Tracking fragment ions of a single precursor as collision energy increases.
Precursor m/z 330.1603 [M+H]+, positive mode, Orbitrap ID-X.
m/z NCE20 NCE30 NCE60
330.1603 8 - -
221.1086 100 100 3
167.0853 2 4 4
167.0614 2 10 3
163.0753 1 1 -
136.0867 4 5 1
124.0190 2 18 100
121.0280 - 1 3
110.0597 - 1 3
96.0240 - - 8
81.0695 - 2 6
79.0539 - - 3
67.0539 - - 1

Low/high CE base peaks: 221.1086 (C12H14FN2O+) / 124.0190 (C6H3FNO+).
- Main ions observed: 221.1086 C12H14FN2O+, 124.0190 C6H3FNO+
- Formula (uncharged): C18H20FN3O2
- Structural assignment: Cc1cccc(OCC2CCCN(C(=O)c3ccncc3F)C2)n1
